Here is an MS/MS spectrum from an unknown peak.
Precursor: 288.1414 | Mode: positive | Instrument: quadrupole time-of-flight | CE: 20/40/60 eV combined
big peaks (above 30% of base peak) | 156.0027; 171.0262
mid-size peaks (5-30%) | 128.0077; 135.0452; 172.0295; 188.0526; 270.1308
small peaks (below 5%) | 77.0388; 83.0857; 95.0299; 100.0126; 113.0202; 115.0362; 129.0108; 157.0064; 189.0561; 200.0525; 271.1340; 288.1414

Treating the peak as [M+H]+ leaves a neutral of 288.1414 - 1.0073 = 287.1341 Da.
Accurate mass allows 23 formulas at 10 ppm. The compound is C14H19F2NO3 (+2.9 ppm, 5 rings plus double bonds).
Peak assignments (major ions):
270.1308 C14H18F2NO2+, loss of water (H2O)
188.0526 C8H8F2NO2+, loss of C6H12O
171.0262 C8H5F2O2+, loss of C6H15NO
156.0027 C7H2F2O2+, loss of C7H18NO
128.0077 C6H2F2O+, loss of C8H18NO2
Candidate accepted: COc1c(F)ccc(F)c1C(=O)NCCC(O)C(C)C, C14H19F2NO3.
